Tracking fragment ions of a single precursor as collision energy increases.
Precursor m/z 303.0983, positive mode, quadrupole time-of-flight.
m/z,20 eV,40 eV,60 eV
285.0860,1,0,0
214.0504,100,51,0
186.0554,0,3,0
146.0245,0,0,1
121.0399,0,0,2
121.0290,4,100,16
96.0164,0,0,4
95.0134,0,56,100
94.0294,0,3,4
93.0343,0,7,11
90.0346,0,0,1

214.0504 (C12H8NO3+) rules the low-energy spectrum, and 95.0134 (C5H3O2+) rules the high-energy one.
Q: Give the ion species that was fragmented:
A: [M+H]+
Q: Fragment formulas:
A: 214.0504 C12H8NO3+; 95.0134 C5H3O2+
Q: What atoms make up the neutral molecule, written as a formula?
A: C15H14N2O5
Q: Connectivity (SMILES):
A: O=C(O)CCNC(=O)c1ccc(NC(=O)c2ccco2)cc1
